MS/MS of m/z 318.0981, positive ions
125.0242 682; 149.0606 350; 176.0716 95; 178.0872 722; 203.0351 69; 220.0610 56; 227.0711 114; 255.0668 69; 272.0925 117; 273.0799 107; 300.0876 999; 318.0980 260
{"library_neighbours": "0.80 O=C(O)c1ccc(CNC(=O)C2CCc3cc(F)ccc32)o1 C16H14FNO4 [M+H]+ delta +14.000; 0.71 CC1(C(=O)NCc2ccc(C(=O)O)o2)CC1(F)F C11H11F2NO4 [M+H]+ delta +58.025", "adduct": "[M+H]+", "formula": "C16H15NO6", "fragments": "300.0876 C16H14NO5+, 273.0799 C15H13O5+, 272.0925 C15H14NO4+, 227.0711 C14H11O3+, 178.0872 C10H12NO2+, 176.0716 C10H10NO2+, 149.0606 C9H9O2+, 125.0242 C6H5O3+", "smiles": "O=C(Cc1ccc2c(c1)OCCO2)NCc1ccc(C(=O)O)o1", "instrument": "Bruker timsTOF Pro 2", "collision_energy": "20 eV", "ccs": "176.1"}
